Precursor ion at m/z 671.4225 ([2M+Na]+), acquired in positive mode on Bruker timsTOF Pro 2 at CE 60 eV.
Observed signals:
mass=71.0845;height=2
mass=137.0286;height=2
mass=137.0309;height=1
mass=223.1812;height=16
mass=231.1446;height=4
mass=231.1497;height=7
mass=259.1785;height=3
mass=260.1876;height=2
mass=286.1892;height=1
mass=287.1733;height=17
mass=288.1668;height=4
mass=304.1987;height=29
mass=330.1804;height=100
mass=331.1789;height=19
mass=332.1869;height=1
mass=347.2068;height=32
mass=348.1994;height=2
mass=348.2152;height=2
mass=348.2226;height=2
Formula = C16H28N4O3
Fragments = 287.1733 C15H24N2NaO2+; 259.1785 C14H24N2NaO+; 231.1497 C14H19N2O+; 223.1812 C13H23N2O+
Smiles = NC(=O)NC(=O)CCN1CCN(C(=O)CC2CCCCC2)CC1
